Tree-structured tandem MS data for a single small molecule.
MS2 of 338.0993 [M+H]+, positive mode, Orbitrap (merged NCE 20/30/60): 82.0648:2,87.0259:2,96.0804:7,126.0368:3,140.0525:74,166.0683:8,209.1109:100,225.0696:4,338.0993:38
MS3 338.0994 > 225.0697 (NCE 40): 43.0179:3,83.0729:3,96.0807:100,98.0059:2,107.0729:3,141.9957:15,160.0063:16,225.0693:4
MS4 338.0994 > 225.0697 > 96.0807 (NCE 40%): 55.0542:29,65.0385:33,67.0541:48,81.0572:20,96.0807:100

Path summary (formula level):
C15H20N3O2S2+ -(C5H7NS)-> C10H13N2O2S+ -(C4H3NO2S)-> C6H10N+
1. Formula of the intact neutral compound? C15H19N3O2S2
2. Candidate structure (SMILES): C1C(c2nc(C)c(C)s2)CCCN1Cc1nc(C(=O)O)cs1
